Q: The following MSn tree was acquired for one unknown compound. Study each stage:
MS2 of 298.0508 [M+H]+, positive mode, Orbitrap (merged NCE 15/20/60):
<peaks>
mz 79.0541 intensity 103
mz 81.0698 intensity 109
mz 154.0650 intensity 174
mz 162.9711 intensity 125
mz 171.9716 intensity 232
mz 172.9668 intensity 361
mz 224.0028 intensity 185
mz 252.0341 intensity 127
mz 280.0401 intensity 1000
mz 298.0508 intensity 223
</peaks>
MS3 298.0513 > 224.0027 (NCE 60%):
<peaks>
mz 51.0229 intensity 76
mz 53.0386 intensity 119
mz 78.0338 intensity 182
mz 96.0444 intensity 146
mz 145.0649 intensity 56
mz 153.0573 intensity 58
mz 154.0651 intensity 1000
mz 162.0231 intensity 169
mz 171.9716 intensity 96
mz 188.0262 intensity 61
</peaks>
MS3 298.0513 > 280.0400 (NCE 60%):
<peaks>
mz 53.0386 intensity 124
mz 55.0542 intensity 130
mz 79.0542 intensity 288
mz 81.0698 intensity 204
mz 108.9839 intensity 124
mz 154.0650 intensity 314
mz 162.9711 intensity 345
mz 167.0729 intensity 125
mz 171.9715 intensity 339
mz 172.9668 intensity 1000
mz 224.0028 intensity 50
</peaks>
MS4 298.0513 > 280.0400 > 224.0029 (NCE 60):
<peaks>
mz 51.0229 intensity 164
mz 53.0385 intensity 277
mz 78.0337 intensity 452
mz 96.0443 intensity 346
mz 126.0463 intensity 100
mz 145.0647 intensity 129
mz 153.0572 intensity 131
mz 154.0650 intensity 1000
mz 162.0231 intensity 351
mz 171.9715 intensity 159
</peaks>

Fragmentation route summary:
C13H14Cl2N3O+ -(H2O)-> C13H12Cl2N3+ -(C2H4N2)-> C11H8Cl2N+
{"formula": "C13H13Cl2N3O", "smiles": "OC1(Cc2cn(-c3ccc(Cl)c(Cl)c3)nn2)CCC1"}
